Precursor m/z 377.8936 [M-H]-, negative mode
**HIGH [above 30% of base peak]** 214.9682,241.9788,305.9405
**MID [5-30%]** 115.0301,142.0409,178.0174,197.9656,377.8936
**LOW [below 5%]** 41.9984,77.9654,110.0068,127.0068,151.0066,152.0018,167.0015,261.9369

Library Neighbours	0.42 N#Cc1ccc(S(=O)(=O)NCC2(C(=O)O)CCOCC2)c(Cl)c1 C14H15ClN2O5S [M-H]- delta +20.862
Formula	C8H8Cl3N3O4S2
Precursor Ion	C8H7Cl3N3O4S2-
Fragments	305.9405 C8H5ClN3O4S2-, 241.9788 C8H5ClN3O2S-, 214.9682 C7H4ClN2O2S-
Class	Benzothiadiazines
Smiles	N1C(C(Cl)Cl)Nc2cc(Cl)c(S(N)(=O)=O)cc2S1(=O)=O
Instrument	Orbitrap ID-X
Collision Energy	NCE 15/20/60 merged
